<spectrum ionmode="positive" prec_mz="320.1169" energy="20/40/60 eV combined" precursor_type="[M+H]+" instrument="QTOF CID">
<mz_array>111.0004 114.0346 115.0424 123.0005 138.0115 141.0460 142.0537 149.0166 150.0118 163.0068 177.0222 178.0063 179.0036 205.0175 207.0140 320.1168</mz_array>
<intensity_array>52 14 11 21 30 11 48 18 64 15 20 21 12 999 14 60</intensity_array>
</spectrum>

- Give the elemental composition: C16H18ClN3O2
- Proposed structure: c1ccc(-n2cc(C(=O)N3CCOCCC3C)cn2)cc1Cl
